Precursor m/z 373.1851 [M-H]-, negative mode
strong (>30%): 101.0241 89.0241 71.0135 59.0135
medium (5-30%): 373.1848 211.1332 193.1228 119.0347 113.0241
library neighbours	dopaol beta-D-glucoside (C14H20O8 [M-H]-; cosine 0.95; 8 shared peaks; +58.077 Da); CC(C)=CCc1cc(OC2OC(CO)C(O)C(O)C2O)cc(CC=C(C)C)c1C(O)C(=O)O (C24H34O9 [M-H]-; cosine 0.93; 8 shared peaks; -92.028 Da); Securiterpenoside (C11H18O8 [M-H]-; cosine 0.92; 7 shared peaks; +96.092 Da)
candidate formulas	C17H33F3OS2 (-0.3 ppm), C15H22N10O2 (-0.9 ppm), C12H31N4O7P (-1.8 ppm), C18H30O8 (-4.5 ppm); 32 CHNOPSFCl formulas within 5 ppm
formula	C18H30O8
fragments	193.1228 C12H17O2-; 101.0241 C4H5O3-; 89.0241 C3H5O3-; 71.0135 C3H3O2-; 59.0135 C2H3O2-
class	Fatty Acyls / Fatty acyl glycosides
np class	Fatty acids / Octadecanoids / Jasmonic acids
smiles	CCC=CCC1C(CC(=O)O)CCC1OC1OC(CO)C(O)C(O)C1O
reported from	Perilla frutescens
instrument	Orbitrap ID-X
collision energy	30% (normalized)
